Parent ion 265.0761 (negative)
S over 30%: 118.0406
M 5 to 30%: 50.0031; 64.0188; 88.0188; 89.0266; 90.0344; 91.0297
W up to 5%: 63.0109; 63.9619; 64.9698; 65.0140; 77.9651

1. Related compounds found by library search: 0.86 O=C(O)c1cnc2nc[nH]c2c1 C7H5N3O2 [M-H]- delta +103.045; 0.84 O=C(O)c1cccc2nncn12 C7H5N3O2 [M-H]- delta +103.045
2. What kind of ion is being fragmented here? [M-H]-
3. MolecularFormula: C11H14N4O2S
4. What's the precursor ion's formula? C11H13N4O2S-
5. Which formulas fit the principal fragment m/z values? 118.0406 C6H4N3-, 63.9619 O2S-
6. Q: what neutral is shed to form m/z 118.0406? C5H9NO2S
7. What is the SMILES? CCC1CC1NS(=O)(=O)c1cnn2ncccc12
8. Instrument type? Orbitrap ID-X
9. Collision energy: NCE 60%
